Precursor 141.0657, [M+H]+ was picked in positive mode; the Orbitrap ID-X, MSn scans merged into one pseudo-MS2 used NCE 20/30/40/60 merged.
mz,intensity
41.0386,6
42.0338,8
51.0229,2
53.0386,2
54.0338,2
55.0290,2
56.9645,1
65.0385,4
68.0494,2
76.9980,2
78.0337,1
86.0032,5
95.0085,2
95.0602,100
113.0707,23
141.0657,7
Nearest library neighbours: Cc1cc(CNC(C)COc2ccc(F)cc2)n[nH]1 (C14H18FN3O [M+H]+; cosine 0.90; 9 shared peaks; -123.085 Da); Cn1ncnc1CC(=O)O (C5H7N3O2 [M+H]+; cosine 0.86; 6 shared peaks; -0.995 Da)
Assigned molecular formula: C6H8N2O2
Formula, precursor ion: C6H9N2O2+
Note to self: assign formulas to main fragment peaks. 113.0707 C5H9N2O+; 95.0602 C5H7N2+
Elucidated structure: Cc1cc(CC(=O)O)n[nH]1
